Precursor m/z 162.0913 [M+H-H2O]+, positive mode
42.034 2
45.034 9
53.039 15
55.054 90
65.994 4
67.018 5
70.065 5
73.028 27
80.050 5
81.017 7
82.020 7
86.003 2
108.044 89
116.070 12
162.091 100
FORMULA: C10H13NO2
FRAGMENTS: 108.044 C6H6NO+, 80.050 C5H6N+, 55.054 C4H7+, 53.039 C4H5+
SMILES: Cc1c(C(=O)O)ccn1CC1CC1
INSTRUMENT: Orbitrap ID-X
COLLISION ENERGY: stepped or merged NCE 20/30/60
